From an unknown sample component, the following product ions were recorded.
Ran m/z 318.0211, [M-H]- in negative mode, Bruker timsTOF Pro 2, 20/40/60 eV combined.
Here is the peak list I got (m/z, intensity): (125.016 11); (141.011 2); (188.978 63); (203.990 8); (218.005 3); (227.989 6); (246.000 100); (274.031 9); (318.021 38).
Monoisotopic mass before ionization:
319.0281
Formula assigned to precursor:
C12H13ClNO5S-
Which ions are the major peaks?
274.031 C11H13ClNO3S-; 246.000 C9H9ClNO3S-; 203.990 C7H7ClNO2S-; 188.978 C7H6ClO2S-; 125.016 C7H6Cl-
Formula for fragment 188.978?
C7H6ClO2S-
Which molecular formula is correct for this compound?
C12H14ClNO5S
Equivalents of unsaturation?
6
Annotated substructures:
carboxylic acid, alcohol, sulfonamide, benzene ring, aryl chloride
Q: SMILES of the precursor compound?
Cc1c(Cl)cc(C(=O)O)cc1S(=O)(=O)N1CCC1CO
